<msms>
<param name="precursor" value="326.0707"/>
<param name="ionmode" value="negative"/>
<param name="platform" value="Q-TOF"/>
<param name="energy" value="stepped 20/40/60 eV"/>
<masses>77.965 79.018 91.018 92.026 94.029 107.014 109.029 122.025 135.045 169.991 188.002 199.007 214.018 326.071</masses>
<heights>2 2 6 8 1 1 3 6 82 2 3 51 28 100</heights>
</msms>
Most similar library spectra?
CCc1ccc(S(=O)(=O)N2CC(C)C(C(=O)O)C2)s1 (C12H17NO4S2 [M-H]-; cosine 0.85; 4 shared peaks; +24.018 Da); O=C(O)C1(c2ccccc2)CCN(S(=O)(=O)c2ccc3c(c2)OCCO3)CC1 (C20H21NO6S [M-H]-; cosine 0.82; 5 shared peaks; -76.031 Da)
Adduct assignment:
[M-H]-
Give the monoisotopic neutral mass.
327.0777
Deduce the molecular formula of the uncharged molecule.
C14H17NO6S
Fragment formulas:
214.018 C8H8NO4S-, 199.007 C8H7O4S-, 188.002 C6H6NO4S-, 135.045 C8H7O2-, 92.026 C6H4O-, 91.018 C6H3O-
SMILES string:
O=C(O)C(CC1CC1)NS(=O)(=O)c1cccc2c1OCCO2
